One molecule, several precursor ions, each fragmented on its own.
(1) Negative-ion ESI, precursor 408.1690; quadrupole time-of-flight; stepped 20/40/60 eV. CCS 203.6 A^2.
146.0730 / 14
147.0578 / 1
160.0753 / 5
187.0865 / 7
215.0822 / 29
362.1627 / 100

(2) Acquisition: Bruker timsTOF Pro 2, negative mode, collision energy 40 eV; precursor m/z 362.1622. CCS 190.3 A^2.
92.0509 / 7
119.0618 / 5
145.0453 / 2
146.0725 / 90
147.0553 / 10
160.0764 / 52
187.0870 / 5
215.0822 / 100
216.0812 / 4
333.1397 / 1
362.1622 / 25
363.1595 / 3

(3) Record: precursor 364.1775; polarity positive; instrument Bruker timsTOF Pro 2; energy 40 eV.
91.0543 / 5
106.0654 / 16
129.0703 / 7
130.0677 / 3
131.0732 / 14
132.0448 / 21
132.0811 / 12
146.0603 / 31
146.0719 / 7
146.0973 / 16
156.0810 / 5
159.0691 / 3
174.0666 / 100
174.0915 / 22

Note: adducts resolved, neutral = 363.1708 from 408.1690 as [M+HCOO]-; 363.1695 from 362.1622 as [M-H]-; 363.1702 from 364.1775 as [M+H]+.
1. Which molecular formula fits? C20H21N5O2
2. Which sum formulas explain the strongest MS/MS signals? from the [M-H]- precursor, 215.0822 C12H11N2O2-, 160.0764 C10H10NO-, 147.0553 C8H7N2O-, 146.0725 C8H8N3-, 92.0509 C6H6N-
3. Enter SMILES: Cc1nn(C)c2ncc(C(=O)NCc3cccc(NC(=O)C4CC4)c3)cc12
